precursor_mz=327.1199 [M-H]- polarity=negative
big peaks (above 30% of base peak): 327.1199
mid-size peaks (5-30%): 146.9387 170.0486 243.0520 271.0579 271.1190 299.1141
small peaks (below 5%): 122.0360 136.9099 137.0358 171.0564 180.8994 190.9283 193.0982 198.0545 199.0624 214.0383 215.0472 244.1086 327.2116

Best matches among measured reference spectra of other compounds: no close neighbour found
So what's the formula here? C15H16N6O3
Formula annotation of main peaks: 271.0579 C11H7N6O3-
Can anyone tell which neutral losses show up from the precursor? C4H8 (butene) to 271.0579
Structure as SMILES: CC(C)(C)OC(=O)c1ccc(-n2[nH]cc(-n3ccnn3)c2=O)nc1
Name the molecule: IOX4
MS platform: Orbitrap ID-X
Which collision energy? NCE 20%
